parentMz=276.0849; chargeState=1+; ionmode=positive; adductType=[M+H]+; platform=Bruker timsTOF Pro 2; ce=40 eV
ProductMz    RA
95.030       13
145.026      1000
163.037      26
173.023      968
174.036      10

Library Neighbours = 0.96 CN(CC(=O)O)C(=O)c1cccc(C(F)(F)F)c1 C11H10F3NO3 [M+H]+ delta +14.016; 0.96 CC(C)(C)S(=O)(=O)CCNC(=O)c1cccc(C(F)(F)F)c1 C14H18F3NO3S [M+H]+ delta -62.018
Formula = C12H12F3NO3
Smiles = CC(C(=O)O)N(C)C(=O)c1ccc(C(F)(F)F)cc1
